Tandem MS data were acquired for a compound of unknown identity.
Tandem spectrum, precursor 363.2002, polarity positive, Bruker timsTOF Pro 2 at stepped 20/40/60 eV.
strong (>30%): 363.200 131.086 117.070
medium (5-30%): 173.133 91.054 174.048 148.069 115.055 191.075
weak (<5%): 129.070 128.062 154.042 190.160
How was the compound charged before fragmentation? [M+H]+. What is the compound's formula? C19H24F2N4O. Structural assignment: c12ccccc1C(C)(C)CCC2CNC(=O)Nc1ccn(CC(F)F)n1.
